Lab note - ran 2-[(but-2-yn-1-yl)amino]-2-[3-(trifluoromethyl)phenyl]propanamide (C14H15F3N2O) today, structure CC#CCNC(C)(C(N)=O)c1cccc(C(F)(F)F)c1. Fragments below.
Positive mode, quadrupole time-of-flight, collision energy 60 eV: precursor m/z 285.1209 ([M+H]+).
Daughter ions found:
strong (above 30% of base peak): m/z 188.0679 [C9H9F3N+], 151.0357 [C9H5F2+]
medium (5-30%): m/z 171.0418 [C9H6F3+], 168.0627, 167.0302, 127.0354 [C7H5F2+], 102.0463
CCS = 165.0
